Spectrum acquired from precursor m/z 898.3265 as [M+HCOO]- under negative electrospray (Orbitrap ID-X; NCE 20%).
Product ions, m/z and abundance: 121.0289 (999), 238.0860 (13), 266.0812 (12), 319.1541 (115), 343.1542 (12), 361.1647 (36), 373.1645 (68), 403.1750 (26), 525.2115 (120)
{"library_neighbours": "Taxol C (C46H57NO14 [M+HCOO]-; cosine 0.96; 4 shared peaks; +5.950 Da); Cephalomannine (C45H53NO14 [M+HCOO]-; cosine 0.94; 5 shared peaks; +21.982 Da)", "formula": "C47H51NO14", "fragments": "525.2115 C29H33O9-; 319.1541 C18H23O5-; 121.0289 C7H5O2-", "class": "Diterpenoids", "smiles": "c1cccc(C(NC(=O)c2ccccc2)C(O)C(=O)OC2CC3(O)C(OC(=O)c4ccccc4)C4C5(OC(C)=O)COC5CC(O)C4(C)C(=O)C(OC(C)=O)C(=C2C)C3(C)C)c1"}
